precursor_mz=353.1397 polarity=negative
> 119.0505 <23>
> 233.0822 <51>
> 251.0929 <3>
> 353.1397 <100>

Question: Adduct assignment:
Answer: [M-H]-
Question: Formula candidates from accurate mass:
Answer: C21H22O5 (+0.7 ppm), C12H16F2N10O (-1.9 ppm), C16H23ClN4O3 (+3.1 ppm), C16H31ClO2S2 (+4.5 ppm); 32 CHNOPSFCl formulas within 5 ppm
Question: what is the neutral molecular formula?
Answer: C21H22O5
Question: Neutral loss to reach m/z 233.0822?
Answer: C8H8O
Question: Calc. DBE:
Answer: 11
Question: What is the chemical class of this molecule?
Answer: Flavonoids / Flavans
Question: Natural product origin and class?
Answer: Shikimates and Phenylpropanoids / Flavonoids / Flavanones
Question: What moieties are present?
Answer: ketone; phenol; methoxy; benzene ring; prenyl
Question: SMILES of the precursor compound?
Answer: COc1cc(O)c(CC=C(C)C)c2c1C(=O)CC(c1ccc(O)cc1)O2
Question: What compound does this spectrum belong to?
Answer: Isoxanthohumol(Sophora)
Question: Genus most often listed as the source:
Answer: Humulus
Question: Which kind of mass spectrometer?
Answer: Orbitrap ID-X
Question: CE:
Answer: NCE 20
